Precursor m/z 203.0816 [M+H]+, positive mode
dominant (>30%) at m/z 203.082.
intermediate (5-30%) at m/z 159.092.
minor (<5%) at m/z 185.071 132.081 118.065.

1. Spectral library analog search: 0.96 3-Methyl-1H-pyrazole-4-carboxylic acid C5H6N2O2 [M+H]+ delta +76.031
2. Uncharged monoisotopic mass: 202.0742
3. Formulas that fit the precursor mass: C11H10N2O2 (+0.5 ppm), C8H14ClF3 (+3.5 ppm), C6H11ClN6 (+4.7 ppm); 4 CHNOPSFCl formulas within 5 ppm
4. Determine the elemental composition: C11H10N2O2
5. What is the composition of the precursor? C11H11N2O2+
6. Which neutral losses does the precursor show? CO2 (carbon dioxide) to 159.092
7. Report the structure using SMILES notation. Cc1cnn(-c2ccc(C(=O)O)cc2)c1
8. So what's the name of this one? 4-(4-methyl-1H-pyrazol-1-yl)benzoic acid
9. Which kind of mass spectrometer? Orbitrap ID-X
10. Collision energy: NCE 20
